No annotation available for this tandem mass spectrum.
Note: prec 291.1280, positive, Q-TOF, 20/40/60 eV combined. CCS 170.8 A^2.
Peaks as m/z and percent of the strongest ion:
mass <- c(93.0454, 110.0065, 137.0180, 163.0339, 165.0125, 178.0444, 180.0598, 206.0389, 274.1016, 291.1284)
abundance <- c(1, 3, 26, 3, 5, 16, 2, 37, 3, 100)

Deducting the [M+H]+ adduct from the precursor gives 291.1280 - 1.0073 = 290.1207 Da.
How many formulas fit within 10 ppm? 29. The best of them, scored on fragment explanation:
C14H18N4OS +2.0 ppm, 100%
C13H20ClFN2O2 +3.4 ppm, 96%
C11H16F2N4O3 +5.8 ppm, 100%
Tied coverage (C14H18N4OS / C11H16F2N4O3). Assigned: C14H18N4OS | +2.0 ppm | RDBE 8
Explaining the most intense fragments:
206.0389 C9H8N3OS+, loss of C5H11N
178.0444 C8H8N3S+, loss of C6H11NO
Fragmentation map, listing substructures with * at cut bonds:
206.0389 *C(=O)c1sc2nc(C)nc(N)c2c1C
178.0444 *c1sc2nc(C)nc(N)c2c1C
Annotation: n1c(C)nc2sc(C(=O)N3CCCC3C)c(C)c2c1N, C14H18N4OS
Caveat: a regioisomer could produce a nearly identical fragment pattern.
